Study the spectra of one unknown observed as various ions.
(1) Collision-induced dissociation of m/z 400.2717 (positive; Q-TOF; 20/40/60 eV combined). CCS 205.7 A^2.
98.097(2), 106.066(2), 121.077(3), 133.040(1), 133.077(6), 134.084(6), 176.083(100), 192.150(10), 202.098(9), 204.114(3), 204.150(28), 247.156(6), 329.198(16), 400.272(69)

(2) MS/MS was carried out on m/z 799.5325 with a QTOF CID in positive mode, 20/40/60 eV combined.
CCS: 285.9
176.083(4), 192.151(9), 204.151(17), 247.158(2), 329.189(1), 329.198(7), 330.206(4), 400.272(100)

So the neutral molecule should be 399.2644 from 400.2717 as [M+H]+, 399.2626 from 799.5325 as [2M+H]+.
Give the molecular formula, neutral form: C22H33N5O2
For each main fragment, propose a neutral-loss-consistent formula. from the [M+H]+ precursor, 329.198 C18H25N4O2+, 204.150 C12H18N3+, 202.098 C11H12N3O+, 192.150 C11H18N3+, 176.083 C9H10N3O+
Tentative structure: CCN1CCN(c2ccc(CNC(=O)N3CC4(CCC4)C4COCC43)cn2)CC1
